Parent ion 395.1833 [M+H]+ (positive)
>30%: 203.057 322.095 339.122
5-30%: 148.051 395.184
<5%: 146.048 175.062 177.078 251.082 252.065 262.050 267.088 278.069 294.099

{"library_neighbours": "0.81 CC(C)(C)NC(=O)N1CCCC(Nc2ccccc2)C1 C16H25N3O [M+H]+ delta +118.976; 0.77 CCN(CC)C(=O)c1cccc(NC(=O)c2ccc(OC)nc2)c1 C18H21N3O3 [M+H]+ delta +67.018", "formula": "C20H22N6O3", "fragments": "339.122 C16H15N6O3+; 322.095 C16H12N5O3+; 203.057 C9H7N4O2+", "smiles": "Cc1c(C(=O)Nc2cccc(C(=O)NC(C)(C)C)c2)cnn1-c1ccc(=O)[nH]n1", "instrument": "Bruker timsTOF Pro 2", "collision_energy": "stepped 20/40/60 eV", "ccs": "210.7"}
